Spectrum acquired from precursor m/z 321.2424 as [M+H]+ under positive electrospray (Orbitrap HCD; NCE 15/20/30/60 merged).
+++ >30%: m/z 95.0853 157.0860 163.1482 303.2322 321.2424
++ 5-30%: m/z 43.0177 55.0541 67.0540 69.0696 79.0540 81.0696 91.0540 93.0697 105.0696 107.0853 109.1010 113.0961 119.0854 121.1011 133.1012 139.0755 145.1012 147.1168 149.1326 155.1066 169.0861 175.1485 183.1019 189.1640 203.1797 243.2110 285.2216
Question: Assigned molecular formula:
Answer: C20H32O3
Question: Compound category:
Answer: Diterpenoids
Question: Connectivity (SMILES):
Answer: CC1=CCC2C(C)(C)CCCC2(C)C12CCC(C)(CC(=O)O)O2
Question: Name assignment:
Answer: Grindelic acid
